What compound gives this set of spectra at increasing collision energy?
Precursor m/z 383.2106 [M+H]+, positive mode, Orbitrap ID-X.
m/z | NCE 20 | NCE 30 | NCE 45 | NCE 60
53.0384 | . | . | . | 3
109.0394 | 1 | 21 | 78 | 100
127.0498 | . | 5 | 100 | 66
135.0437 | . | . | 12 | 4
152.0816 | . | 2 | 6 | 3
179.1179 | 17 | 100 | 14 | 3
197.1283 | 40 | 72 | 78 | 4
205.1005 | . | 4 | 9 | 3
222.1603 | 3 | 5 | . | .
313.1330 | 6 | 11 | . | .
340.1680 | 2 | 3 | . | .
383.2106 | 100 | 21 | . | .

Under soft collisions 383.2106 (C18H31N4O3S+) leads; under hard collisions 109.0394 (C5H5N2O+) leads.
Top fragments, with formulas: 313.1330 C13H21N4O3S+; 179.1179 C10H15N2O+; 109.0394 C5H5N2O+. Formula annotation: C18H30N4O3S. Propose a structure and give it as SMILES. CCC(CC)n1nc(C(=O)N2CCN(C3CCS(=O)(=O)C3)CC2)cc1C.
